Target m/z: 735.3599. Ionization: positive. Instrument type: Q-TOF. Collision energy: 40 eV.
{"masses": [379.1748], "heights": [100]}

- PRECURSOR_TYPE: [2M+Na]+
- Deduce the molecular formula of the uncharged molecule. C19H24N4O3
